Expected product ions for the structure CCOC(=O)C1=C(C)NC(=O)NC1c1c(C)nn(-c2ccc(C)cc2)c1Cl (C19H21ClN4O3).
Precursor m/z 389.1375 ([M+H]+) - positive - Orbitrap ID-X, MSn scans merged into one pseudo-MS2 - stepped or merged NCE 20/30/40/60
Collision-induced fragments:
strong (>30%): 207.068 389.137
medium (5-30%): 130.065 155.045 137.034 171.092 131.073 183.076 91.054 155.060 172.099 300.090 282.124 103.054 156.068
weak (<5%): 167.037
